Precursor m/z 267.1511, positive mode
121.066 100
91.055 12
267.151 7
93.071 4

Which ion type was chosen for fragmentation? [M+H]+. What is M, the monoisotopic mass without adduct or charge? 266.1431. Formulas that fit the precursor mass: C7H19FN8S (+0.3 ppm), C14H19FN2O2 (+2.9 ppm), C12H24FO3P (-3.3 ppm), C14H22N2OS (-5.5 ppm); 13 CHNOPSFCl formulas within 10 ppm. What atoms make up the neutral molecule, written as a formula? C14H19FN2O2. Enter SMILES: COc1ccccc1CN(C)C(=O)C1(F)CCNC1. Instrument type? Bruker timsTOF Pro 2. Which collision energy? 20 eV. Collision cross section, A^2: 162.1.
